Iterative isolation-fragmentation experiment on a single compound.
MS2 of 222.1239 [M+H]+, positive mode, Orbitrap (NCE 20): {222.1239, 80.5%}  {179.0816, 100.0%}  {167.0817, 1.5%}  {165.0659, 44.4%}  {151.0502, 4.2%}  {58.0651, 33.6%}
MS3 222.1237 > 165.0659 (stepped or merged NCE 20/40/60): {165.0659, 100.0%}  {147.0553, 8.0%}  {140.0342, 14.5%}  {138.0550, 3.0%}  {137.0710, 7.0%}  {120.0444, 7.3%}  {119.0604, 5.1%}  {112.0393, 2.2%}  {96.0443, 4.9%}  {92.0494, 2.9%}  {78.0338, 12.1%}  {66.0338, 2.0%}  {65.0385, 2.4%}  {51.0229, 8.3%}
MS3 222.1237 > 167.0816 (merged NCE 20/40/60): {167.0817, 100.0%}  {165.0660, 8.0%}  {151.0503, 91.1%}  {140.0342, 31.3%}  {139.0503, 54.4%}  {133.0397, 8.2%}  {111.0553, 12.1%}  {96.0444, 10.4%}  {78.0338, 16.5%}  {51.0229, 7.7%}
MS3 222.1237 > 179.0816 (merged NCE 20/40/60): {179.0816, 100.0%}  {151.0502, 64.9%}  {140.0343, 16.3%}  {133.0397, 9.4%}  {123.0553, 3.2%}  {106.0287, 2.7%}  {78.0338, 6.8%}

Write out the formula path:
C11H16N3O2+ -(C3H7N)-> C8H9N2O2+
C11H16N3O2+ -(C3H5N)-> C8H11N2O2+
C11H16N3O2+ -(C2H5N)-> C9H11N2O2+
Which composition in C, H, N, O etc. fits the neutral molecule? C11H15N3O2. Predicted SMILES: C1CN(c2ccc(C(=O)O)cn2)CCCN1.
